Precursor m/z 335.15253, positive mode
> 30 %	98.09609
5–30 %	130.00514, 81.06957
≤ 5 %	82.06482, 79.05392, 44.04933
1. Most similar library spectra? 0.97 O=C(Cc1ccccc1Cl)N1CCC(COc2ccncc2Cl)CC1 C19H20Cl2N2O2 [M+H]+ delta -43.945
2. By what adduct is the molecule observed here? [M+H]+
3. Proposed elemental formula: C18H23ClN2O2
4. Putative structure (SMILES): O=C(C1CC=CCC1)N1CCC(COc2ccncc2Cl)CC1
5. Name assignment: 3-chloro-4-{[1-(cyclohex-3-ene-1-carbonyl)piperidin-4-yl]methoxy}pyridine
6. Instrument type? Orbitrap ID-X
7. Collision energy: NCE 60
